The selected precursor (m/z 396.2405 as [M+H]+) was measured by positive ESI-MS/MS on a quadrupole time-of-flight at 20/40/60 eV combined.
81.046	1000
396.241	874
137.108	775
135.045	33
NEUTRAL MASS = 395.2321
CANDIDATE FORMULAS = C16H35Cl2N7 (+0.3 ppm), C22H29N5O2 (+2.8 ppm), C16H31F2N5O4 (-3.0 ppm), C19H33ClF3N3 (+4.3 ppm), C17H27F2N9 (-6.4 ppm); 38 CHNOPSFCl formulas within 10 ppm
FORMULA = C22H29N5O2
SMILES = COc1ccccc1-c1nc(C2CCN(Cc3cnn(C(C)(C)C)c3)CC2)no1
NAME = 1-[(1-tert-butyl-1H-pyrazol-4-yl)methyl]-4-[5-(2-methoxyphenyl)-1,2,4-oxadiazol-3-yl]piperidine
